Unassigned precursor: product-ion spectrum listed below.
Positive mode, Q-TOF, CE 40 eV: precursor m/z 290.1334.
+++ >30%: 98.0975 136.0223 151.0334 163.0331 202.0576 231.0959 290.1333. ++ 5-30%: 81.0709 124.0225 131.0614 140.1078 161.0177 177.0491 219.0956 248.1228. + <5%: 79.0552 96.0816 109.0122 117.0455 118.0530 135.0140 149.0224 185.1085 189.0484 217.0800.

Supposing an [M+H]+ ion, M works out to 290.1334 - 1.0073 = 289.1261 Da.
Mass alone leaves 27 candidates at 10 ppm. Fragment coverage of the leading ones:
C15H19N3OS +4.3 ppm, 99%
C14H21ClFNO2 +5.7 ppm, 71%
C8H16FN9S +9.6 ppm, 95%
Since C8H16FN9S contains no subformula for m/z 140.1078, and C15H19N3OS yields C8H14NO+, the latter is preferred.
In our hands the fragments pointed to C15H19N3OS: +4.3 ppm, RDBE 8.
Main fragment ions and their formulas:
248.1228 C13H18N3S+, loss of ketene (C2H2O)
231.0959 C13H15N2S+, loss of C2H5NO
202.0576 C11H10N2S+, loss of C4H10NO
163.0331 C8H7N2S+, loss of C7H13NO
151.0334 C7H7N2S+, loss of C8H13NO
136.0223 C7H6NS+, loss of C8H14N2O
98.0975 C6H12N+, loss of C9H8N2OS
Bond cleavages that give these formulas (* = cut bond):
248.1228 *NCC1CCN(c2snc3ccccc23)CC1
231.0959 *CC1CCN(c2snc3ccccc23)CC1
202.0576 *CCN(CC*)c1snc2ccccc12
151.0334 *N(*)c1snc2ccccc12
These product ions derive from CC(=O)NCC1CCN(c2snc3ccccc23)CC1, molecular formula C15H19N3OS.
Similar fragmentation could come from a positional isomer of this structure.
